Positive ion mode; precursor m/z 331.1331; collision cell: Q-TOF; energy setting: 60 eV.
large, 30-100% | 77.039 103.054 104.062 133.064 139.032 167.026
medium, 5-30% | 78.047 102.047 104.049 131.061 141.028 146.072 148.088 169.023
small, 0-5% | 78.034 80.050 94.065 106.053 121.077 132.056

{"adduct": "[M+H]+", "neutral_mass": "330.1247", "precursor_ion": "C17H20ClN4O+", "fragments": "167.026 C9H8ClO+, 139.032 C8H8Cl+, 133.064 C9H9O+, 103.054 C8H7+, 77.039 C6H5+", "diagnostic_ions": "77.039 = phenyl", "formula": "C17H19ClN4O", "rdbe": "10", "groups": "amide; aniline nitrogen; benzene ring; pyrrolidine; aryl chloride", "smiles": "Cc1cc(Cl)c(C(=O)N2CCCC2c2ccc(N)nn2)cc1C", "name": "6-[1-(2-chloro-4,5-dimethylbenzoyl)pyrrolidin-2-yl]pyridazin-3-amine"}
